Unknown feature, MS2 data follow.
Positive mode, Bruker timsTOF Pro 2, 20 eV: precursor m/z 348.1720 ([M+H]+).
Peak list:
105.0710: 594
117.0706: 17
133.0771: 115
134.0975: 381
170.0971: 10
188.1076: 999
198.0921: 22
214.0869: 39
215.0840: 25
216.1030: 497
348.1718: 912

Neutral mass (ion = [M+H]+): 348.1720 - 1.0073 = 347.1647 Da.
Within 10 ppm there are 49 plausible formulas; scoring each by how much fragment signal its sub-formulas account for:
C18H22FN3O3 +0.6 ppm, 100%
C14H21N9S +1.9 ppm, 100%
C21H21N3O2 +3.9 ppm, 100%
C14H21N9S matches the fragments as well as C21H21N3O2; still, the formula is C21H21N3O2 (+3.9 ppm, RDBE 13).
Interpreting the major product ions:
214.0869 C13H12NO2+, loss of C8H10N2
188.1076 C12H14NO+, loss of C9H8N2O
134.0975 C9H12N+, loss of C12H10N2O2
133.0771 C8H9N2+, loss of C13H13NO2
105.0710 C8H9+, loss of C13H13N3O2
These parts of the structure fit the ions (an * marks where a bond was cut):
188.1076 *C1CC(=O)N(CCc2ccccc2)C1
134.0975 *CN(*)CCc1ccccc1
105.0710 *CCc1ccccc1
The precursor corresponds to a C21H21N3O2 species with structure Cc1ccc(-c2noc(C3CC(=O)N(CCc4ccccc4)C3)n2)cc1.
